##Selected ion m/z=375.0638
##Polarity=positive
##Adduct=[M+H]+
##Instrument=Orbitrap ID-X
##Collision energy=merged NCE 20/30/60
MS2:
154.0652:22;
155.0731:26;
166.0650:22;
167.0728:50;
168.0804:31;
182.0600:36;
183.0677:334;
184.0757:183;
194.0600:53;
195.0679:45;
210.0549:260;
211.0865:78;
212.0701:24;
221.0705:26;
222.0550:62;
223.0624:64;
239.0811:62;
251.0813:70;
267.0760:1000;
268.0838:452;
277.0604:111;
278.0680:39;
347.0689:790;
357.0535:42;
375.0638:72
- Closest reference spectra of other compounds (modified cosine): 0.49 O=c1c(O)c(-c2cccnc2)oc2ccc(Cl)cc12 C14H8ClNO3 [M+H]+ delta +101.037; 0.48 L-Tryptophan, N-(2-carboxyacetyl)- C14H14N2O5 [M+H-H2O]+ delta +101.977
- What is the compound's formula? C17H14N2O6S
- Which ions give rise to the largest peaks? 357.0535 C17H13N2O5S+; 347.0689 C16H15N2O5S+; 277.0604 C16H9N2O3+; 268.0838 C15H12N2O3+; 267.0760 C15H11N2O3+; 251.0813 C15H11N2O2+; 239.0811 C14H11N2O2+; 222.0550 C14H8NO2+
- How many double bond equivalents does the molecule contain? 12
- Molecular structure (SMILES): CS(=O)(=O)Nc1cc2occ(NC=O)c(=O)c2cc1Oc1ccccc1
- Best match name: Iguratimod
